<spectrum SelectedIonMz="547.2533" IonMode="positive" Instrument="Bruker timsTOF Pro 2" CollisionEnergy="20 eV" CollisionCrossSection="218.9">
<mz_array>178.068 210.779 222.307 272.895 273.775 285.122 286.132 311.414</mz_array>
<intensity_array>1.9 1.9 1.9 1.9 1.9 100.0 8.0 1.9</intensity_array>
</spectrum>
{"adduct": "[2M+Na]+", "formula": "C14H18N2O3"}
